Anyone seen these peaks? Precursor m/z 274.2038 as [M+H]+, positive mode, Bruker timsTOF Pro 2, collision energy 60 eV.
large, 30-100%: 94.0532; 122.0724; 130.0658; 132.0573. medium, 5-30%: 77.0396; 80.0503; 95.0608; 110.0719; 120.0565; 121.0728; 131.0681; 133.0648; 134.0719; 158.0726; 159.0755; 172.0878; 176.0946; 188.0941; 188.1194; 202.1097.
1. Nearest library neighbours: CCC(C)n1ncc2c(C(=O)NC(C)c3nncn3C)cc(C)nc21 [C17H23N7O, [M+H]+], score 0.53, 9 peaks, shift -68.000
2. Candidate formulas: C14H28ClN3 (-2.4 ppm), C15H23N5 (+4.3 ppm), C12H27N5S (-8.0 ppm); 5 CHNOPSFCl formulas within 10 ppm
3. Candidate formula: C15H23N5
4. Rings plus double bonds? 7
5. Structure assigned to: 6-methyl-N-[1-(2-methylpropyl)-5-(propan-2-yl)-1H-pyrazol-4-yl]pyrimidin-4-amine
6. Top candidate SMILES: Cc1cc(Nc2cnn(CC(C)C)c2C(C)C)ncn1
